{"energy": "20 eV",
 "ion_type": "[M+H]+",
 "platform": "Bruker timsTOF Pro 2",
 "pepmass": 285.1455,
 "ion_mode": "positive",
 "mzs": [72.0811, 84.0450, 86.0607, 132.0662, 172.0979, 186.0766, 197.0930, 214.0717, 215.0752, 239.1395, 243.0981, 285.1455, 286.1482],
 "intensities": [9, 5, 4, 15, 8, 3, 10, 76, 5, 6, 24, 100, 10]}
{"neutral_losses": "C3H6 (propene) to 243.0981", "formula": "C13H20N2O5", "name": "4-[5-oxo-1-(propan-2-yl)pyrrolidine-3-carbonyl]morpholine-3-carboxylic acid", "smiles": "CC(C)N1CC(C(=O)N2CCOCC2C(=O)O)CC1=O"}
